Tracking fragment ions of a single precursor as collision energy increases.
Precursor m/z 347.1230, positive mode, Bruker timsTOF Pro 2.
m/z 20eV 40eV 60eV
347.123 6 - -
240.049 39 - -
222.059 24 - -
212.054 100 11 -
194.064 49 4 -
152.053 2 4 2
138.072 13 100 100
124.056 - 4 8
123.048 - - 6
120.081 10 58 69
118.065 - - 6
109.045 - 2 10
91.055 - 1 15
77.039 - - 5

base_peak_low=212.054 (C10H11FNOS+); base_peak_high=138.072 (C8H9FN+)
{"adduct": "[M+H]+", "fragments": "240.049 C11H11FNO2S+; 222.059 C11H12NO2S+; 212.054 C10H11FNOS+; 194.064 C10H12NOS+; 138.072 C8H9FN+; 120.081 C8H10N+; 109.045 C7H6F+; 91.055 C7H7+", "formula": "C18H19FN2O2S", "smiles": "Cc1ccc(NC(=O)CSCC(=O)N(C)c2ccccc2F)cc1"}
